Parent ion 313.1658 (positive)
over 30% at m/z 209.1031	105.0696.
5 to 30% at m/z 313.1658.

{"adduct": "[M+H]+", "neutral_mass": "312.1586", "formula": "C17H20N4O2", "smiles": "O=C(NC(C)c1ccccc1)c1cc(N2CCOCC2)ncn1", "instrument": "Orbitrap ID-X", "collision_energy": "20% (normalized)"}
